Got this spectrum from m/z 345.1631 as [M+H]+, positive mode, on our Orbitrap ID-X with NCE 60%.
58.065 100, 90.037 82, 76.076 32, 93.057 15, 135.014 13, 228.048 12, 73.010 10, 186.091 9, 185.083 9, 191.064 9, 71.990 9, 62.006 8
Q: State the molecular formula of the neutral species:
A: C19H24N2O2S
Q: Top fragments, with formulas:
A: 135.014 C7H5NS+; 93.057 C6H7N+; 90.037 C3H8NS+; 76.076 C3H10NO+; 58.065 C3H8N+
Q: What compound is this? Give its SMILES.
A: CC(C)OCCCNC(=S)Nc1ccc(Oc2ccccc2)cc1
Q: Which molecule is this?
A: 1-(4-phenoxyphenyl)-3-[3-(propan-2-yloxy)propyl]thiourea
